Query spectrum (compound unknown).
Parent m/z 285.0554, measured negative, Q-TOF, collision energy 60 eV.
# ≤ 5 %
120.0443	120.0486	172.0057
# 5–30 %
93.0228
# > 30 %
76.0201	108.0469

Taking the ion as [M-H]-, the neutral mass is 285.0554 + 1.0073 = 286.0627 Da.
At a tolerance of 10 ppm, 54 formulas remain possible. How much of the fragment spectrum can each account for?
C9H8F2N6O3 +0.3 ppm, 100%
C7H10F4N6S +1.0 ppm, 100%
C11H14N2O5S +1.2 ppm, 100%
Tied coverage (C11H14N2O5S / C9H8F2N6O3). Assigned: C11H14N2O5S | +1.2 ppm | RDBE 6
Candidate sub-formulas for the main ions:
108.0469 C6H6NO-, loss of C5H7NO4S
93.0228 C5H3NO-, loss of C6H10NO4S
76.0201 C5H2N-, loss of C6H11NO5S
Conclusion: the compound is C=CCN(CC(=O)O)S(=O)(=O)c1ccc(OC)nc1, formula C11H14N2O5S.
Alternative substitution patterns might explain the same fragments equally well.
